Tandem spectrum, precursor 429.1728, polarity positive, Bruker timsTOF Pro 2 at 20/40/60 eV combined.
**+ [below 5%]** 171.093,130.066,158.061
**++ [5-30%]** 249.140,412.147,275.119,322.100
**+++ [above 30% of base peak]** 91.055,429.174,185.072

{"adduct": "[M+H]+", "formula": "C25H21FN4O2", "smiles": "Cc1ccc(-c2nn(Cc3ccccc3)cc2C(=O)Nc2ccc(F)c(C(N)=O)c2)cc1"}
